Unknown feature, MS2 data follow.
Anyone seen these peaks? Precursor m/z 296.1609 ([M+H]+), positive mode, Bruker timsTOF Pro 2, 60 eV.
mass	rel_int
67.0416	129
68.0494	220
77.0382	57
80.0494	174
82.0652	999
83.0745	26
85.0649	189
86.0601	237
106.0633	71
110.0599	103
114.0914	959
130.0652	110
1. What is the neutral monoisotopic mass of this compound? 295.1532
2. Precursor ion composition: C14H22N3O4+
3. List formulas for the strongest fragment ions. 114.0914 C6H12NO+, 86.0601 C4H8NO+, 82.0652 C5H8N+
4. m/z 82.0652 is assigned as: C5H8N+
5. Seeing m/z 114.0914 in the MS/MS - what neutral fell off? C8H10N2O3
6. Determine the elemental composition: C14H21N3O4
7. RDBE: 6
8. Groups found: amide, methoxy, pyrrolidine
9. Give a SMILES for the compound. COCC1(C(N)=O)CCCN1C(=O)Cc1c(C)noc1C
